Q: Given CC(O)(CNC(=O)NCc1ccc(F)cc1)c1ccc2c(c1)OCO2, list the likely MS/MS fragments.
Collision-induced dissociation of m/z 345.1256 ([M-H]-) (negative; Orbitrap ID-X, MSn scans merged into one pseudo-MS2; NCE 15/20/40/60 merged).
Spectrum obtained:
strong [>30%]: 41.9981,91.0184,194.0805,220.0599,345.1229 | medium [5-30%]: 65.0029,70.0289,72.0449,121.0290,181.0765
